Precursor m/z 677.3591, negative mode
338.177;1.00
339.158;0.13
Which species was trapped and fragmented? [2M-H]-. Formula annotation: C21H25NO3. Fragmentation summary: 338.177 C21H24NO3-. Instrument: Bruker timsTOF Pro 2. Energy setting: 40 eV. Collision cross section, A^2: 264.3.
